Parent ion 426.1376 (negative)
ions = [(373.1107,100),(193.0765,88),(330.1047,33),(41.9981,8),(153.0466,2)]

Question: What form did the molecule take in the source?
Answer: [M-H]-
Question: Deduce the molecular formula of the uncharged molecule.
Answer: C24H18FN5O2
Question: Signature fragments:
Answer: 41.9981 = cyanate
Question: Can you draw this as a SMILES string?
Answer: N#CCCn1cc(C(=O)Nc2ccc(F)c(C(N)=O)c2)c(-c2cccc3ccccc23)n1
Question: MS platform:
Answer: Orbitrap ID-X
Question: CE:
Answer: 30% (normalized)
